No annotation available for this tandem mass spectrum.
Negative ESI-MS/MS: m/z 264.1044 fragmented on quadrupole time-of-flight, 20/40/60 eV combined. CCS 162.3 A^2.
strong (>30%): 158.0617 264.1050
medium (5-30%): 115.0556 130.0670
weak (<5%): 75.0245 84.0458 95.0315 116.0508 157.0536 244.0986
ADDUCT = [M-H]-
FORMULA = C14H16FNO3
SMILES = O=C(O)CCCNC(=O)C1(c2ccccc2F)CC1
